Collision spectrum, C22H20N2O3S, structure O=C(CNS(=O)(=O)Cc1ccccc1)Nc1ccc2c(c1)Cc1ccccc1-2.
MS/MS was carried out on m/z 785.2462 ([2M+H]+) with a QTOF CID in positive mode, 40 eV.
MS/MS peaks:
91.055:25 120.081:25 272.144:85 329.165:100
Ion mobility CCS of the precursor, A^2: 271.5
